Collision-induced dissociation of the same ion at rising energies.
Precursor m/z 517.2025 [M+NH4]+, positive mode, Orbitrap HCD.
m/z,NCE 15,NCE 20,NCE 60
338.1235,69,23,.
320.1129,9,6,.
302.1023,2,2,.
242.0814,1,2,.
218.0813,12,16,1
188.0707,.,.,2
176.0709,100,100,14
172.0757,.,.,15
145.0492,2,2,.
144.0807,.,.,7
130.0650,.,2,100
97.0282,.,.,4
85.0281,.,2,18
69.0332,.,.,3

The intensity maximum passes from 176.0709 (C10H10NO2+) at low energy to 130.0650 (C9H8N+) at high energy.
Question: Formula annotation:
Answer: C22H29NO12
Question: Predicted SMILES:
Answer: O=C(O)Cc1cn(C2OC(CO)C(O)C(O)C2OC2OC(CO)C(O)C(O)C2O)c2ccccc12
